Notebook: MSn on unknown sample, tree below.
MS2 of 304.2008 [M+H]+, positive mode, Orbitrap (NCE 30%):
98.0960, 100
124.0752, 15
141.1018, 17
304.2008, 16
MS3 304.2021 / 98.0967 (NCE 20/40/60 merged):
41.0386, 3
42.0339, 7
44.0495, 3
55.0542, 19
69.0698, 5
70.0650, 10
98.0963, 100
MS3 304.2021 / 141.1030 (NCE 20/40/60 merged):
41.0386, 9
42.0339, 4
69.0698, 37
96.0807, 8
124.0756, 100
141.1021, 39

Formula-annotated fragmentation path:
C17H26N3O2+, minus C11H14N2O2 gives C6H12N+
C17H26N3O2+, minus C10H13NO gives C7H13N2O+
1. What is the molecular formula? C17H25N3O2
2. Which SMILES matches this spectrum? CCCOc1ccc(C=NNC(=O)CN2CCCCC2)cc1
